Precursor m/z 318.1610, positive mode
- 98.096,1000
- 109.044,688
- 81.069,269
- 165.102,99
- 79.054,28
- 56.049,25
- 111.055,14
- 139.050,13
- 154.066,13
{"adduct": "[M+H]+", "formula": "C17H20FN3O2", "diagnostic_ions": "109.044 = fluorobenzyl", "smiles": "Cc1noc(C2(NC(=O)Cc3ccc(F)cc3)CCCCC2)n1", "instrument": "Orbitrap ID-X", "collision_energy": "60% (normalized)"}
